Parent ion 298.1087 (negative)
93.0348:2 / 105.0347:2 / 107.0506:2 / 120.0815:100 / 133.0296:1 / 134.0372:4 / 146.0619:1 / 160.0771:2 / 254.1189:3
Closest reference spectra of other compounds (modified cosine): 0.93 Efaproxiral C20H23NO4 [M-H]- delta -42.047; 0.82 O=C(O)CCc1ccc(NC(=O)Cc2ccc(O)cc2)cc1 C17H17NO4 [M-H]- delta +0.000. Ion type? [M-H]-. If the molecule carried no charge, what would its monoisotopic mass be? 299.1158. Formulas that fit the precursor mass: C17H17NO4 (+0.7 ppm), C9H21N3O6S (+2.9 ppm), C11H26NO2PS2 (+5.7 ppm), C10H14FN7O3 (+5.9 ppm), C7H16ClF2N9 (-8.5 ppm); 34 CHNOPSFCl formulas within 10 ppm. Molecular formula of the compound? C17H17NO4. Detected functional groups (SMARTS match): carboxylic acid, amide, phenol, benzene ring. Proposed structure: Cc1cc(C)c(C(=O)O)cc1NC(=O)Cc1ccc(O)cc1. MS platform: Bruker timsTOF Pro 2. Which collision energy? 40 eV. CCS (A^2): 163.2.
